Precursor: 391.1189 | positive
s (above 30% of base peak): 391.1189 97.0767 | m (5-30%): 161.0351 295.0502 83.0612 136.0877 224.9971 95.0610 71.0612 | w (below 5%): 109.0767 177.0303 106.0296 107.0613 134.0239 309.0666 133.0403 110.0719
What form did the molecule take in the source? [M+H]+
Composition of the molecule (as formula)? C16H18N6O4S
Which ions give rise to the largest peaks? 295.0502 C11H11N4O4S+; 161.0351 C8H5N2O2+; 136.0877 C7H10N3+; 97.0767 C5H9N2+; 83.0612 C4H7N2+
Note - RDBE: 11
Annotated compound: 6-{[2-(1-methyl-1H-imidazol-2-yl)piperazin-1-yl]sulfonyl}-1,2,3,4-tetrahydroquinazoline-2,4-dione
SMILES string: Cn1ccnc1C1CNCCN1S(=O)(=O)c1ccc2[nH]c(=O)[nH]c(=O)c2c1
Instrument: Bruker timsTOF Pro 2
Collision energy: 20/40/60 eV combined
CCS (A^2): 188.0
